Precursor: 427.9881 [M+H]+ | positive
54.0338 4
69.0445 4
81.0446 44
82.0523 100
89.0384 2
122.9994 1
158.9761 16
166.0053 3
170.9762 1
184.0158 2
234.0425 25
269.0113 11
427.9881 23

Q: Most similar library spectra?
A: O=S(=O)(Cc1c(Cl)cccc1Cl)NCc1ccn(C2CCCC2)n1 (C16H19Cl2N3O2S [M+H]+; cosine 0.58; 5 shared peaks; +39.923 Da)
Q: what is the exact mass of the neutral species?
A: 426.9813
Q: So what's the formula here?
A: C18H13Cl4N3O
Q: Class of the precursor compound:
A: Benzene and substituted derivatives / Halobenzenes
Q: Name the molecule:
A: oxiconazole
Q: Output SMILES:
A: c1c(Cl)ccc(CON=C(Cn2ccnc2)c2ccc(Cl)cc2Cl)c1Cl
Q: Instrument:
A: Orbitrap ID-X, MSn scans merged into one pseudo-MS2
Q: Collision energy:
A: stepped or merged NCE 20/30/40/60
